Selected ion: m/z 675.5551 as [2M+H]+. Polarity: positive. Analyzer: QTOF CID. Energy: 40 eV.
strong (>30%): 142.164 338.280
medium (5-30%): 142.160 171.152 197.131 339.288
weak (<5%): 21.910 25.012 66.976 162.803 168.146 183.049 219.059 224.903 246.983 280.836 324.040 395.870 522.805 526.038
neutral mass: 337.2729
formula: C19H35N3O2
smiles: CN(C(=O)NCCC(=O)NC1CCCCC1)C1CCCCCCC1
